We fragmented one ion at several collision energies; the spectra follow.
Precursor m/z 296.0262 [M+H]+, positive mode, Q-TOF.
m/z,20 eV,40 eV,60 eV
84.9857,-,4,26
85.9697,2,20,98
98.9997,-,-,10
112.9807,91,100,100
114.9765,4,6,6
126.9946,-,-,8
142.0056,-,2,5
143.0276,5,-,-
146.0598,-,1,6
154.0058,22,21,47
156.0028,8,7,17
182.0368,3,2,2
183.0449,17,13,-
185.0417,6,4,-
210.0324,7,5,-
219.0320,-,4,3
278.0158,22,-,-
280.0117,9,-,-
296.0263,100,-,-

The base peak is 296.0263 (C12H11ClN3O2S+) when the collision energy is low and 112.9807 (C3HN2OS+) when it is high.
1. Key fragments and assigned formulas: 278.0158 C12H9ClN3OS+, 154.0058 C7H5ClNO+, 112.9807 C3HN2OS+, 84.9857 C2HN2S+
2. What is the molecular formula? C12H10ClN3O2S
3. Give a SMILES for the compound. n1sncc1C(=O)N1CC(C)Oc2c(Cl)cccc21
